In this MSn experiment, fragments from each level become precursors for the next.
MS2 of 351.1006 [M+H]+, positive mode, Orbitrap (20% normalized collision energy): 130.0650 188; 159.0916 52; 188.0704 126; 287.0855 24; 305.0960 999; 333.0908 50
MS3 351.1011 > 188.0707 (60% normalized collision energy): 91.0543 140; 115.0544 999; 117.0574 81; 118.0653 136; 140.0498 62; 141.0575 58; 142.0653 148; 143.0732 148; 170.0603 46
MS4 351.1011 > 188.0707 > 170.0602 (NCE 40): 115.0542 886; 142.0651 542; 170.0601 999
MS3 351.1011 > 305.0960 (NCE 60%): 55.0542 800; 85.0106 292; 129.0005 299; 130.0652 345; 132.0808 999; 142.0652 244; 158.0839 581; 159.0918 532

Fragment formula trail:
C16H19N2O5S+ -(C5H9NO3S)-> C11H10NO2+ -(H2O)-> C11H8NO+
C16H19N2O5S+ -(CH2O2)-> C15H17N2O3S+
{"formula": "C16H18N2O5S", "smiles": "O=C(NC(Cc1c[nH]c2ccccc12)C(=O)O)C1CCS(=O)(=O)C1"}
